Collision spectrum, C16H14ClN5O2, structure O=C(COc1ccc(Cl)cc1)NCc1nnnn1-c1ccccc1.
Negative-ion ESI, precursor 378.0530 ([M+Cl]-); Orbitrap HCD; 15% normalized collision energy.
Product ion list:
peak_mz | abundance
---: | ---:
342.076 | 100
378.055 | 11
126.995 | 11
299.060 | 9
